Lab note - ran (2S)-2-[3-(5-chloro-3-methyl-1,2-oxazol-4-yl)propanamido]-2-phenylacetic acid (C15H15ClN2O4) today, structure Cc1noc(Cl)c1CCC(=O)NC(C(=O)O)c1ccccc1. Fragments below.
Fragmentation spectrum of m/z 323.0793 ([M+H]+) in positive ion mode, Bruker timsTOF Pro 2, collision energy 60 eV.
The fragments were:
strong (>30%): 75.996 [C2H3ClN+] 77.040 [C6H5+] 79.055 [C6H7+] 106.066 [C7H8N+]
medium (5-30%): 102.011 [C4H5ClN+] 107.050 [C7H7O+] 135.044 [C8H7O2+]
weak (<5%): 80.050 [C5H6N+] 130.006 [C5H5ClNO+]
